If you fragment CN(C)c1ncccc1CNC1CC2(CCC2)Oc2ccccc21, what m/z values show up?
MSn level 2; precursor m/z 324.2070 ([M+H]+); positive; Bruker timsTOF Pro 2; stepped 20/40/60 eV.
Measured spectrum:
strong (>30%): 173.096 135.092
medium (5-30%): 131.050 107.049 92.050 91.055
weak (<5%): 145.099 145.065 127.055 117.070 65.039
Ion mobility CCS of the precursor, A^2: 173.3
